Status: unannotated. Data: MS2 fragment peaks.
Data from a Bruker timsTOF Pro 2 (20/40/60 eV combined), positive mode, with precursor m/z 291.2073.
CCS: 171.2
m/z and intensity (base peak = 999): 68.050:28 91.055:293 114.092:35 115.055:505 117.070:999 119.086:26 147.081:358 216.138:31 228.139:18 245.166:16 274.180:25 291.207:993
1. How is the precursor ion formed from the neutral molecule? [M+H]+
2. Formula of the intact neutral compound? C17H26N2O2
3. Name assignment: rac-1-[(3R,4S)-1-[(3,4-dihydro-1H-2-benzopyran-5-yl)methyl]-4-ethoxypyrrolidin-3-yl]methanamine
4. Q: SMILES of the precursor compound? CCOC1CN(Cc2cccc3c2CCOC3)CC1CN
